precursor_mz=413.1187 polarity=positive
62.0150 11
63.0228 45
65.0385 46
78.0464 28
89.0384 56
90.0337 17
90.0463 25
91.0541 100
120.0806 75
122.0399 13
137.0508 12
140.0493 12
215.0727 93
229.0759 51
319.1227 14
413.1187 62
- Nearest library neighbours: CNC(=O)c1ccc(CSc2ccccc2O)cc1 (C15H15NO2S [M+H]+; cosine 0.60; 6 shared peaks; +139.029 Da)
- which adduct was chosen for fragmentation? [M+H]+
- Which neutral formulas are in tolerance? C19H17FN6O2S (-0.8 ppm), C13H22ClF5N4OS (-2.1 ppm), C13H28Cl2F2N4S2 (+3.3 ppm); 115 CHNOPSFCl formulas within 5 ppm
- Molecular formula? C19H17FN6O2S
- MS2 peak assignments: 215.0727 C11H8FN4+; 91.0541 C7H7+; 89.0384 C7H5+
- Detected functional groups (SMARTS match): sulfonamide, benzene ring, aryl fluoride
- Annotation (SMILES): CNS(=O)(=O)c1ccc(CNc2ccc3nnc(-c4ccccc4F)n3n2)cc1
- Instrument: Orbitrap ID-X, MSn scans merged into one pseudo-MS2
- Energy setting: NCE 20/40/45/60 merged
